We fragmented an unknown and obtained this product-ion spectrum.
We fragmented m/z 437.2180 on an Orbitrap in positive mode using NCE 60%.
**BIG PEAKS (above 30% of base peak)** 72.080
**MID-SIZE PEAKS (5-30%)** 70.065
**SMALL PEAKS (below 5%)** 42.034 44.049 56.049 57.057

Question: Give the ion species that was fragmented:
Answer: [M+H]+
Question: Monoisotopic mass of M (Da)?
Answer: 436.2111
Question: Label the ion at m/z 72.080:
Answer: C4H10N+
Question: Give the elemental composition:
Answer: C24H28N4O4
Question: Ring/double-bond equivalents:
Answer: 13
Question: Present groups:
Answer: amide; methoxy; tertiary amine; benzene ring; pyrazole
Question: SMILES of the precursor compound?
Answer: COc1ccc2c(c1)CC(C(=O)Nc1ccc(-c3cn[nH]c3)cc1OCCN(C)C)CO2
Question: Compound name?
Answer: chroman 1
